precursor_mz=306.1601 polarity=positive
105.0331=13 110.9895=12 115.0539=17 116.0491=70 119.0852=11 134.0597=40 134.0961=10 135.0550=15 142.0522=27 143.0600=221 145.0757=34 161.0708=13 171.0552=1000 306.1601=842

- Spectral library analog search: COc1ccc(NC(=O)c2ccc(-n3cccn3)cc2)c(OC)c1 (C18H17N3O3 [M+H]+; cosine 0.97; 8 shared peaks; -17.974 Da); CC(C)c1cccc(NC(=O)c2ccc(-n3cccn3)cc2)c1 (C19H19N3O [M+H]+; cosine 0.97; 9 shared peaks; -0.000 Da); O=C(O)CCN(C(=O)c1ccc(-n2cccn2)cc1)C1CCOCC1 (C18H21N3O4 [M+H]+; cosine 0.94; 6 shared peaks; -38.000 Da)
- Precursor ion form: [M+H]+
- Candidate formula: C19H19N3O
- MS2 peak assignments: 171.0552 C10H7N2O+, 143.0600 C9H7N2+, 116.0491 C8H6N+
- Elucidated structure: c1(C)cccc(CC)c1NC(=O)c1ccc(-n2cccn2)cc1
- Give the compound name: N-(2-ethyl-6-methylphenyl)-4-pyrazol-1-ylbenzamide
- Which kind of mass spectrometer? Orbitrap ID-X
- Collision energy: merged NCE 20/45/60
